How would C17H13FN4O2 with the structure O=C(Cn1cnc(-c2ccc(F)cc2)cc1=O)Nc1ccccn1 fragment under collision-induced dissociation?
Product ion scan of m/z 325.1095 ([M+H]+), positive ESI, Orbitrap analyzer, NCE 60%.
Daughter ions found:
- strong (above 30% of base peak): 55.0176 / 95.0600 [C5H7N2+]
- medium (5-30%): 91.0539 / 107.0600 [C6H7N2+] / 109.0445 [C7H6F+] / 135.0549 [C7H7N2O+] / 146.0397 / 203.0613 [C11H8FN2O+] / 221.0720
- weak (below 5%): 54.0336 / 96.0440 / 164.0503 / 231.0562 [C12H8FN2O2+]
